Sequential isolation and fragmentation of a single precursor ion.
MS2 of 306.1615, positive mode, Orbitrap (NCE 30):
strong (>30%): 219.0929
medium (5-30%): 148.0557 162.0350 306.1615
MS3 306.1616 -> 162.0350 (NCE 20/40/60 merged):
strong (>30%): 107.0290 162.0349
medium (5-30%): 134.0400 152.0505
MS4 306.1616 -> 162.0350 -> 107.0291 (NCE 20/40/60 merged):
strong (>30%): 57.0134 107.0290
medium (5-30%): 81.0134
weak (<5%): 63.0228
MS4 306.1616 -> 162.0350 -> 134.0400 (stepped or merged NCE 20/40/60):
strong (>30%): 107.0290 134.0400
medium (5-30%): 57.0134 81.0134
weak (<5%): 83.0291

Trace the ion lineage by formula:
C16H21FN3O2+ -(C7H16N2O)-> C9H5FNO+ -(C2HNO)-> C7H4F+
C16H21FN3O2+ -(C7H16N2O)-> C9H5FNO+ -(CO)-> C8H5FN+
1. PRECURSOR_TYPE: [M+H]+
2. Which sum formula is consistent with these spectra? C16H20FN3O2
3. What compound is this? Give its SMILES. O=C(NCCCN1CCOCC1)c1cc2cc(F)ccc2[nH]1
